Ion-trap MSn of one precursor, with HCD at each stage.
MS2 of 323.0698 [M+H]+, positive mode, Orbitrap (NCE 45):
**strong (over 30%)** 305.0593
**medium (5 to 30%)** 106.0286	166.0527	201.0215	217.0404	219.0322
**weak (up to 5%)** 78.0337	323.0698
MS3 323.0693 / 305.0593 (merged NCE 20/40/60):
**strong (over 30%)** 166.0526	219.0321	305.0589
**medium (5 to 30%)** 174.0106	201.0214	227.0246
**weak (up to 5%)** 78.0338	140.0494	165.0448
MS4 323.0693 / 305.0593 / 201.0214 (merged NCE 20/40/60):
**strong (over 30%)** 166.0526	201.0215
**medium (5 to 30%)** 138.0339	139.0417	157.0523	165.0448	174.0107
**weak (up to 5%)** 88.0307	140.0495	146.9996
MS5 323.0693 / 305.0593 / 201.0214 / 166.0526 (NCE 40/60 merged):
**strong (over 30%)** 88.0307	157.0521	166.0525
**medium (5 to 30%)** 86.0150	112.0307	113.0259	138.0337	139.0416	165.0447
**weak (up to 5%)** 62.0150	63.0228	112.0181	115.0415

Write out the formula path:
C17H12ClN4O+, minus H2O gives C17H10ClN4+, minus C6H4N2 gives C11H6ClN2+, minus Cl gives C11H6N2+
{"formula": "C17H11ClN4O", "class": "Indoles and derivatives / Pyridoindoles", "smiles": "O=C(Nc1cc(Cl)cc2c1[nH]c1cnccc12)c1cccnc1"}
